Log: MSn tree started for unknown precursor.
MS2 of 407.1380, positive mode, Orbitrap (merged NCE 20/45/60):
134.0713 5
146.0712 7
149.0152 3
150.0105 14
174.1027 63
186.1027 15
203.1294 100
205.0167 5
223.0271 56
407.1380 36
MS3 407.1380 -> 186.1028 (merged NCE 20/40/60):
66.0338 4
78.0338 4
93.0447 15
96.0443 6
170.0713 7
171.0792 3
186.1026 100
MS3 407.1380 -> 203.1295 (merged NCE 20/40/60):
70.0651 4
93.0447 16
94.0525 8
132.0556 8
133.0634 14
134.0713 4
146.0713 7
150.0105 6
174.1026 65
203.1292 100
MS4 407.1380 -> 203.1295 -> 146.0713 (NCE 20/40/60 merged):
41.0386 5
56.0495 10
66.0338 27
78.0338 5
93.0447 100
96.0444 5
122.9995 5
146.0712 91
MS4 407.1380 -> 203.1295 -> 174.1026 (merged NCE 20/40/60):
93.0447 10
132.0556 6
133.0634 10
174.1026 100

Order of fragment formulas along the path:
C21H20ClN6O+ -(C10H8ClN3O)-> C11H12N3+
C21H20ClN6O+ -(C10H5ClN2O)-> C11H15N4+ -(C3H7N)-> C8H8N3+
C21H20ClN6O+ -(C10H5ClN2O)-> C11H15N4+ -(CH3N)-> C10H12N3+
Question: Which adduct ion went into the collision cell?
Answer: [M+H]+
Question: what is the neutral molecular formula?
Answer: C21H19ClN6O
Question: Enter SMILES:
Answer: Clc1ccc(-c2cc(C(=O)N3CCCC(c4nnc5ccccn45)C3)[nH]n2)cc1
